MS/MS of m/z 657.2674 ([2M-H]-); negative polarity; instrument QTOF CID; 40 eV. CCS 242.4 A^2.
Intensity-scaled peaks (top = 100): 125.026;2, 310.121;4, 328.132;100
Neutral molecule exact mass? 329.1376. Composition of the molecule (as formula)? C17H19N3O4. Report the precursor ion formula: C34H37N6O8-. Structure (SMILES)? O=C(O)C1CCC1C(=O)Nc1ccnn1Cc1ccc(OC)cc1.
